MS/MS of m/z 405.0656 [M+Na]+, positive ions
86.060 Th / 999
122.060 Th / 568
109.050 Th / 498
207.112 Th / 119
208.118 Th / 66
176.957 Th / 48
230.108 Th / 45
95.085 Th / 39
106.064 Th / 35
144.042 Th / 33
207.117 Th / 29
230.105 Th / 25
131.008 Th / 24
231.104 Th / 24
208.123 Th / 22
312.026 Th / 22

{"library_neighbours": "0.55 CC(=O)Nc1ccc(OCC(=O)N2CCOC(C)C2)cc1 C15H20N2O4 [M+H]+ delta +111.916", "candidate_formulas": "C11H22F3N2O3PS2 (+0.6 ppm), C13H17F6O4P (-1.3 ppm), C17H19ClN2O4S (+2.5 ppm), C9H18Cl2F2N6O4 (+7.6 ppm), C12H24Cl2O9 (-8.8 ppm); 188 CHNOPSFCl formulas within 10 ppm", "formula": "C17H19ClN2O4S", "smiles": "CCNC(=O)COc1ccc(N(C)S(=O)(=O)c2ccc(Cl)cc2)cc1", "instrument": "Bruker timsTOF Pro 2", "collision_energy": "40 eV", "ccs": "191.4"}
